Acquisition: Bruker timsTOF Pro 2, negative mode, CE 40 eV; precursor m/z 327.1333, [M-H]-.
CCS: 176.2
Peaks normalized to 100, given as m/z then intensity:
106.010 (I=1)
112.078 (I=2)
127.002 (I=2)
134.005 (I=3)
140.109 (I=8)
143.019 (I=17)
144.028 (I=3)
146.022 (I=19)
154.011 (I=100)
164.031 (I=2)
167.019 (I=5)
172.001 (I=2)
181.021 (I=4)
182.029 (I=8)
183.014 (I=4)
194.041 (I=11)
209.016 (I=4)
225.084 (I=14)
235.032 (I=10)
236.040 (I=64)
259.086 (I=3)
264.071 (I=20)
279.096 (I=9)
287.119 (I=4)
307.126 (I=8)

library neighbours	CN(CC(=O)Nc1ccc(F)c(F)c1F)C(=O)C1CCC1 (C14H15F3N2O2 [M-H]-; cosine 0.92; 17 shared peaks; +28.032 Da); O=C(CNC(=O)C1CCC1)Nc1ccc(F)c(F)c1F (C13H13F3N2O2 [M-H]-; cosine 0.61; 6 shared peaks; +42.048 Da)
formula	C16H19F3N2O2
fragments	307.126 C16H17F2N2O2-; 279.096 C14H13F2N2O2-; 264.071 C13H10F2N2O2-; 236.040 C11H6F2N2O2-; 235.032 C11H5F2N2O2-; 154.011 C7H2F2NO-; 146.022 C6H3F3N-; 140.109 C8H14NO-
neutral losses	FH (hydrogen fluoride) to 307.126
smiles	CCCN(CC(=O)Nc1ccc(F)c(F)c1F)C(=O)C1CCC1
